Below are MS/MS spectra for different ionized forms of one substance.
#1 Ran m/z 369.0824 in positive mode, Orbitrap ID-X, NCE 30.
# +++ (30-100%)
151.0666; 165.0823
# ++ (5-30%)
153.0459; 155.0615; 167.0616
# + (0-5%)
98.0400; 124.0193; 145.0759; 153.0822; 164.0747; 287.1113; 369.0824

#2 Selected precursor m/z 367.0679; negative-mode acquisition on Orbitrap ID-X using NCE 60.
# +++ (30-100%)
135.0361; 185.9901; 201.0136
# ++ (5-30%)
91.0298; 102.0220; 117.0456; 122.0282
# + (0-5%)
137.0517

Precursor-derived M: 368.0751 from 369.0824 as [M+H]+; 368.0752 from 367.0679 as [M-H]-.
{"formula": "C15H14F2N4O3S", "fragments": "from the [M-H]- precursor, 201.0136 C7H6FN2O2S-; 185.9901 C6H3FN2O2S-; 135.0361 C7H4FN2-; 117.0456 C7H5N2-; 91.0298 C5H3N2-", "smiles": "CN1c2ccc(F)cc2N(CCNC(=O)c2ccncc2F)S1(=O)=O"}
